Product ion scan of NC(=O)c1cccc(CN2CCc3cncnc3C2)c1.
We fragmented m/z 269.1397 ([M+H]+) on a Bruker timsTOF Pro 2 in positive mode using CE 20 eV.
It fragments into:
| m/z | 相対強度 | 帰属 |
| ----- | ----- | ----- |
| 91.055 | 3 | C7H7+ |
| 119.050 | 100 | C8H7O+ |
| 134.062 | 50 | C8H8NO+ |
| 135.080 | 3 |  |
| 224.119 | 2 | C14H14N3+ |
| 252.114 | 41 | C15H14N3O+ |
| 269.141 | 52 | C15H17N4O+ |
Ion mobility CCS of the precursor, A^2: 154.1
